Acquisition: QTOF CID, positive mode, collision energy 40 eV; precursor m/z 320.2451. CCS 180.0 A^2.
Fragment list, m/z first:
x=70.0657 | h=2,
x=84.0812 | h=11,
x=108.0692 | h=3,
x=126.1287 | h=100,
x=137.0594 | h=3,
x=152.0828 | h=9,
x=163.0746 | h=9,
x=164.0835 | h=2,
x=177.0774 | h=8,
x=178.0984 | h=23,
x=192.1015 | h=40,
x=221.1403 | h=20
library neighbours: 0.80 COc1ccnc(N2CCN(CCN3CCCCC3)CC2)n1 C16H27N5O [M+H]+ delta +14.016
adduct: [M+H]+
formula: C17H29N5O
precursor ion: C17H30N5O+
fragments: 192.1015 C9H12N4O+, 178.0984 C9H12N3O+, 126.1287 C8H16N+
diagnostic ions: 84.0812 = tetrahydropyridinium (piperidine type)
groups: methoxy, tertiary amine, piperidine, piperazine
smiles: COc1cncc(N2CCN(CCN3CCC(C)CC3)CC2)n1
